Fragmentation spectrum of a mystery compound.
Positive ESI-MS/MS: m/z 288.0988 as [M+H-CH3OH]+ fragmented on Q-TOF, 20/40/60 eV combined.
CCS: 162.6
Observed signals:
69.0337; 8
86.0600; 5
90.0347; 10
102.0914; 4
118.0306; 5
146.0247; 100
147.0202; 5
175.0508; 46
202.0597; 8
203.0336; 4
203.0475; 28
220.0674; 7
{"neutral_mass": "319.1168", "precursor_ion": "C14H14N3O4+", "fragments": "203.0475 C10H7N2O3+, 175.0508 C9H7N2O2+, 146.0247 C8H4NO2+", "formula": "C15H17N3O5", "rdbe": "9", "groups": "ester, amide, methoxy, benzene ring, pyrimidine", "smiles": "COC(=O)CC(C)NC(=O)Cn1c(=O)[nH]c2ccccc2c1=O"}
